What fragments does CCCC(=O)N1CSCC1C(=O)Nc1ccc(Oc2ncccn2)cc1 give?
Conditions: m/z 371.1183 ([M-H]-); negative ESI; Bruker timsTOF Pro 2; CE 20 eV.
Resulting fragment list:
|m/z|Intensität|
|---:|---:|
|371.118|50|
|301.077|100|
|272.050|19|
|255.089|78|
Collision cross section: 195.8
